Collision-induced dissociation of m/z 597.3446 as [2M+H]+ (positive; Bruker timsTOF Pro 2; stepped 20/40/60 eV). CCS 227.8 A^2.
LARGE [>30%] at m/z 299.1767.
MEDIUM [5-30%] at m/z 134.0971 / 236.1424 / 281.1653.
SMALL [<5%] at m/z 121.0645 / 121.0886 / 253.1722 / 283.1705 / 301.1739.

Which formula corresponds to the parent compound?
C18H22N2O2
Fragmentation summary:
299.1767 C18H23N2O2+; 281.1653 C18H21N2O+; 134.0971 C9H12N+
Functional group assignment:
amide, alcohol, aniline nitrogen, benzene ring
Enter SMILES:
Cc1cccc(C)c1NCC(=O)NCc1cccc(CO)c1
